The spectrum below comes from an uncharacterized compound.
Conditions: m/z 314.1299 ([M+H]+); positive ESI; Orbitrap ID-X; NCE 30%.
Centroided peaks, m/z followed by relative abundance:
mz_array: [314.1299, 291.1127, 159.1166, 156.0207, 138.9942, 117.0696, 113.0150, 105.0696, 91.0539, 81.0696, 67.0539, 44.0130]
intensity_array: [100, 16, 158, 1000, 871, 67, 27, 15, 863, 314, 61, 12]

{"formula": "C19H20ClNO", "smiles": "N(CC1(c2ccccc2)CCCC1)C(=O)c1ccc(Cl)cc1"}
